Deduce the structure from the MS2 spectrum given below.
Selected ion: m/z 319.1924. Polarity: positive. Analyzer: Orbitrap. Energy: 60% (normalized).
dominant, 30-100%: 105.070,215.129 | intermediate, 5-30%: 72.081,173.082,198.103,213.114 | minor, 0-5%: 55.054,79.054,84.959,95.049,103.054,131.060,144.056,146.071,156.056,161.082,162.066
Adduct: [M+H]+
Formula: C20H22N4
Class: Organoheterocyclic compounds > Diazanaphthalenes > Benzodiazines
Groups: aniline nitrogen, benzene ring, pyrrolidine, pyrimidine
Smiles: CC(Nc1nc(N2CCCC2)nc2ccccc12)c1ccccc1
Name: importazole
